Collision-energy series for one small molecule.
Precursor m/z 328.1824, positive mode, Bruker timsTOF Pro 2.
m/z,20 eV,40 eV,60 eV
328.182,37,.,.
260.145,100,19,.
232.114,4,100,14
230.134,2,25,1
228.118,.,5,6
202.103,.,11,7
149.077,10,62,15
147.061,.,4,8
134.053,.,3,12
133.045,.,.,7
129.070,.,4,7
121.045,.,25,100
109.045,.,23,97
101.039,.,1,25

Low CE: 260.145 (C16H19FNO+) most intense. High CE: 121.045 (C8H6F+) most intense.
1. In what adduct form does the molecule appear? [M+H]+
2. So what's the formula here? C19H22FN3O
3. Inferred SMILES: O=C(N1CCCC1Cn1cccn1)C1(c2cccc(F)c2)CCC1
4. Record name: 1-({1-[1-(3-fluorophenyl)cyclobutanecarbonyl]pyrrolidin-2-yl}methyl)-1H-pyrazole
